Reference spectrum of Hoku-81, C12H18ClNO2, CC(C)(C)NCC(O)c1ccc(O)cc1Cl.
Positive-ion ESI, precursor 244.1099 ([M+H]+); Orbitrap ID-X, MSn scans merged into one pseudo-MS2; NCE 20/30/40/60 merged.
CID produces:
HIGH [above 30% of base peak] | 107.049 134.060 135.068 170.037
MID [5-30%] | 51.023 57.070 79.054 89.039 95.049 106.065 120.044 125.015
